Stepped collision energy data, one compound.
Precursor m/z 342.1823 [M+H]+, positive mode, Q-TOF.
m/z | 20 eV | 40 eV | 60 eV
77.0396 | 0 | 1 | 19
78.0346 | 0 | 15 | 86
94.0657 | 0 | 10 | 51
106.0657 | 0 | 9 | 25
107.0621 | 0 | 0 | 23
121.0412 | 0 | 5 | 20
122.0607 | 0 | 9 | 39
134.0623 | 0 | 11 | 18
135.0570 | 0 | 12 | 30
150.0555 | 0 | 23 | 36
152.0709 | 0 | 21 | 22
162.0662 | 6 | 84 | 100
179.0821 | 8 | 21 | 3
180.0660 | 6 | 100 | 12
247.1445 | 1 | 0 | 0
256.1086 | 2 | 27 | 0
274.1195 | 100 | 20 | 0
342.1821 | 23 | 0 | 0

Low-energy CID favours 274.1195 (C14H16N3O3+), whereas high-energy CID favours 162.0662 (C8H8N3O+).
FRAGMENTS: 274.1195 C14H16N3O3+; 256.1086 C14H14N3O2+; 180.0660 C9H10NO3+; 179.0821 C9H11N2O2+; 162.0662 C8H8N3O+; 152.0709 C8H10NO2+; 150.0555 C8H8NO2+; 135.0570 C7H7N2O+
FORMULA: C19H23N3O3
SMILES: O=C(c1coc(C2CCOCC2)n1)N(c1ccccn1)C1CCCC1
